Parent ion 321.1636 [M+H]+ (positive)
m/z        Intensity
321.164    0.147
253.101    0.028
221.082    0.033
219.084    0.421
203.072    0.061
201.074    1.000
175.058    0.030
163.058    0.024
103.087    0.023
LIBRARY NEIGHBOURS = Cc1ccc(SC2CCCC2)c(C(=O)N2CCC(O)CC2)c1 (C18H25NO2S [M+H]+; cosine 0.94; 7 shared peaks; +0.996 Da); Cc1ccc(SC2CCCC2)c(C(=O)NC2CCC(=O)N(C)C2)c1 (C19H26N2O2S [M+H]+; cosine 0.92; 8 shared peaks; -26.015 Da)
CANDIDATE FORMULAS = C15H18F2N6 (+0.7 ppm), C17H24N2O2S (+1.5 ppm), C16H29ClO2S (-4.2 ppm); 35 CHNOPSFCl formulas within 10 ppm
FORMULA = C17H24N2O2S
SMILES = CC(=O)NCCNC(=O)c1cc(C)ccc1SC1CCCC1
INSTRUMENT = Bruker timsTOF Pro 2
COLLISION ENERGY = 20 eV
CCS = 177.3
